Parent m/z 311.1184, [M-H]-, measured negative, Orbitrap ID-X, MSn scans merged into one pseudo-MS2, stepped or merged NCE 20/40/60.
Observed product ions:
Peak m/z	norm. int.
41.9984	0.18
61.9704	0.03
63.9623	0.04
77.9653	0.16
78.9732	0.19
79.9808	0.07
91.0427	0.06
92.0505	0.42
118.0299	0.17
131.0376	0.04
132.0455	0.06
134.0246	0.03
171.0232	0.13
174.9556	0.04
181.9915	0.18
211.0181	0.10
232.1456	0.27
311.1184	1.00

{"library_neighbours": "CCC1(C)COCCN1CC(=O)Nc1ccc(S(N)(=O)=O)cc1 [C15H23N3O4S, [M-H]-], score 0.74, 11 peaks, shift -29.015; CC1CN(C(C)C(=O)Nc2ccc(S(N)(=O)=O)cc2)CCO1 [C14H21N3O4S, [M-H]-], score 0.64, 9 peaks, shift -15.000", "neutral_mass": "312.1256", "formula": "C13H20N4O3S", "precursor_ion": "C13H19N4O3S-", "smiles": "CN1CCN(CC(=O)Nc2ccc(S(N)(=O)=O)cc2)CC1"}
